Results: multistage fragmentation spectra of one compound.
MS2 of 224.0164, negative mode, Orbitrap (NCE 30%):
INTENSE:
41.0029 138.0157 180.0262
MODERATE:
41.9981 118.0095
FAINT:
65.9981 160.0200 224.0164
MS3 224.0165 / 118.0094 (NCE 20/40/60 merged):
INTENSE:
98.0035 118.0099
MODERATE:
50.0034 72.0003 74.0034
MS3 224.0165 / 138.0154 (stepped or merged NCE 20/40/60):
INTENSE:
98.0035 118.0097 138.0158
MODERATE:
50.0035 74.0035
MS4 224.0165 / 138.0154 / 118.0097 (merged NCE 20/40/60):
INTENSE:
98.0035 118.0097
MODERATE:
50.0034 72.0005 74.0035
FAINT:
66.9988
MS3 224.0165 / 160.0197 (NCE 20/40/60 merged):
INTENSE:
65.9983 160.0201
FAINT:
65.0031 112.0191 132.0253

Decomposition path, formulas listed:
C10H4F2NO3-, minus CHFO2 gives C9H3FNO-
adduct	[M-H]-
formula	C10H5F2NO3
smiles	C(=O)(O)c1cc(-c2cc(F)ccc2F)no1
